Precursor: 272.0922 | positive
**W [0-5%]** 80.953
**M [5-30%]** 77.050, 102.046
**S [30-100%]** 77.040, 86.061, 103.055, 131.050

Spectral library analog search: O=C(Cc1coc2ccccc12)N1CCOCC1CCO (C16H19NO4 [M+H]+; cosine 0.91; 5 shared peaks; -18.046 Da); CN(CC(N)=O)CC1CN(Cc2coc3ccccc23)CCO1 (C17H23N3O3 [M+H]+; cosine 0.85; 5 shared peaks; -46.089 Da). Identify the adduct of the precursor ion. [M+H-NH3]+. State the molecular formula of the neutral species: C15H16N2O4. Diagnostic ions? 77.040 = phenyl. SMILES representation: NC(=O)C1COCCN1C(=O)Cc1coc2ccccc12. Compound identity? 4-[2-(1-benzofuran-3-yl)acetyl]morpholine-3-carboxamide. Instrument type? Bruker timsTOF Pro 2. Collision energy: 60 eV. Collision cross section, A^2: 154.4.
